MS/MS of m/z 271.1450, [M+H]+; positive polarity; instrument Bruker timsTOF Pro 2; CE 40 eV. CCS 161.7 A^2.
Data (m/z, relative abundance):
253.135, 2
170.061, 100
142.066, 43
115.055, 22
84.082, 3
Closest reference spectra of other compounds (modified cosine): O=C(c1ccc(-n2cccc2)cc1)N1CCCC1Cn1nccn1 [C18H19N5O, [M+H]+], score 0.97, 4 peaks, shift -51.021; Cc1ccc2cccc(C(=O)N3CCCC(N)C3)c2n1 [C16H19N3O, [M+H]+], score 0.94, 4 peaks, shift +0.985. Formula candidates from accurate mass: C16H18N2O2 (+3.3 ppm), C8H23ClN6S (-6.0 ppm), C11H19ClN6 (+6.5 ppm), C12H24ClFO3 (-7.7 ppm); 19 CHNOPSFCl formulas within 10 ppm. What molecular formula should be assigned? C16H18N2O2. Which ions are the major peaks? 170.061 C11H8NO+, 142.066 C10H8N+, 84.082 C5H10N+. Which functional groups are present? amide, alcohol, benzene ring, pyridine, pyrrolidine. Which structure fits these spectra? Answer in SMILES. Cc1ccc2cccc(C(=O)N3CCCC3CO)c2n1.
